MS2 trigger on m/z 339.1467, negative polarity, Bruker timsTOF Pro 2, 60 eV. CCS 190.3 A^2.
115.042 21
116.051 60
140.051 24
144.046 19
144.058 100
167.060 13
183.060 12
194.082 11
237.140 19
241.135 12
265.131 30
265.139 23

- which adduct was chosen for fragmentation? [M-H]-
- Exact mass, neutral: 340.1535
- Which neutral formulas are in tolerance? C18H20N4O3 (+1.3 ppm), C12H26Cl2N6O (-1.6 ppm), C14H28O7S (-4.7 ppm), C8H21ClF4N8 (+7.6 ppm); 51 CHNOPSFCl formulas within 10 ppm
- Determine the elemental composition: C18H20N4O3
- SMILES: c1cn(-c2ccc(C(=O)N3C(C(=O)O)CC4CCCCC43)cc2)nn1
- Name: 1-[4-(1H-1,2,3-triazol-1-yl)benzoyl]-octahydro-1H-indole-2-carboxylic acid
